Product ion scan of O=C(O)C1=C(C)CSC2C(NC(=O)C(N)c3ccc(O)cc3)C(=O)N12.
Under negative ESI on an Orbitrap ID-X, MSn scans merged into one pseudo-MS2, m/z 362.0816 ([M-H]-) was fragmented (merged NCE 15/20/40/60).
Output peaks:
mz = [41.998,84.009,93.034,112.022,117.046,119.061,120.045,135.056,156.012,189.043,205.061,223.054,240.114,249.033,284.103,328.093]
RelativeIntensity = [32,88,23,21,13,23,42,52,26,36,100,22,14,67,92,15]
assignment = ["CNO-","C3H2NO2-","C6H5O-","C5H6NS-","C7H5N2-","C7H7N2-","C7H6NO-","C7H7N2O-","C6H6NO2S-","","C10H9N2O3-","C10H11N2O2S-","C14H14N3O-","C11H9N2O3S-","C15H14N3O3-","C16H14N3O5-"]
